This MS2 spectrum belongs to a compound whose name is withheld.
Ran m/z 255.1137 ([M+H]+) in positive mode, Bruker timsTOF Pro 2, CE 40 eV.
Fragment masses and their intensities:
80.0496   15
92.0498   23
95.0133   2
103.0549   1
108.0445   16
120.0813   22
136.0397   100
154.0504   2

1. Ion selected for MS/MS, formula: C15H15N2O2+
2. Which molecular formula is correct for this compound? C15H14N2O2
3. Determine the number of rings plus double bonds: 10
4. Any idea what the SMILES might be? Cc1cc(=O)c(C(=O)N2CCc3ccccc32)c[nH]1
